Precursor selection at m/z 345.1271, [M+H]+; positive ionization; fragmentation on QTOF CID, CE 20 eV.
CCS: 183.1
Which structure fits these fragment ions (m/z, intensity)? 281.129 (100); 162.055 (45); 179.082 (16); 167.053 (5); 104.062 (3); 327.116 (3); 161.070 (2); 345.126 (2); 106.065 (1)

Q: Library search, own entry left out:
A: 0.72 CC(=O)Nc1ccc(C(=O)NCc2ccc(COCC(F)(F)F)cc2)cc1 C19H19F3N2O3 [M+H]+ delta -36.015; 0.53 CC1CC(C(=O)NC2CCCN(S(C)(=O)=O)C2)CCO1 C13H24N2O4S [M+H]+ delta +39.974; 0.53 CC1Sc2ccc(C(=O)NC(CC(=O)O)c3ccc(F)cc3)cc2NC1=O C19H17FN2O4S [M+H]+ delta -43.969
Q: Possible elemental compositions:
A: C11H20N8OS2 (-0.9 ppm), C18H20N2O3S (+1.0 ppm), C11H17FN8O2S (+5.5 ppm), C12H22F2N2O5S (-5.6 ppm), C14H20N2O8 (-6.2 ppm); 80 CHNOPSFCl formulas within 10 ppm
Q: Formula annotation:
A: C18H20N2O3S
Q: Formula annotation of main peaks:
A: 281.129 C17H17N2O2+, 179.082 C9H11N2O2+, 167.053 C9H11OS+, 162.055 C9H8NO2+, 104.062 C8H8+
Q: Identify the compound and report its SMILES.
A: CNC(=O)c1cccc(C(=O)NC(CS(C)=O)c2ccccc2)c1
Q: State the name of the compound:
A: N1-(2-methanesulfinyl-1-phenylethyl)-N3-methylbenzene-1,3-dicarboxamide
